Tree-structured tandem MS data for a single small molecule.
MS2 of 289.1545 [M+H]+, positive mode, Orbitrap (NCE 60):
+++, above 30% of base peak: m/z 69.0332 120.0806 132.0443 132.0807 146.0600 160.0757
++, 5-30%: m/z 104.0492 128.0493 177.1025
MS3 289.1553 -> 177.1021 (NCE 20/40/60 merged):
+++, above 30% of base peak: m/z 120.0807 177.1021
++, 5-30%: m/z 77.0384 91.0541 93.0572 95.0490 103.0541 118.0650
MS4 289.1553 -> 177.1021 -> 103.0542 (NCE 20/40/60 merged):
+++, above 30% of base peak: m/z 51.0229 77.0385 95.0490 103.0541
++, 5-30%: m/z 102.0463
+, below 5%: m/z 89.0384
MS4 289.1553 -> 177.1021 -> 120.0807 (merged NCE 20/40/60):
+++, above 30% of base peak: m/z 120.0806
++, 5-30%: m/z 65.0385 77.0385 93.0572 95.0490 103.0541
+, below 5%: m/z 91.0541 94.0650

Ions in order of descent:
C16H21N2O3+ -(C6H8O2)-> C10H13N2O+ -(C2H6N2O)-> C8H7+
C16H21N2O3+ -(C6H8O2)-> C10H13N2O+ -(C2H3NO)-> C8H10N+
1. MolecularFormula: C16H20N2O3
2. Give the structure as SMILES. O=C1c2cc(NC(=O)C3CCOC3C)ccc2CCN1C
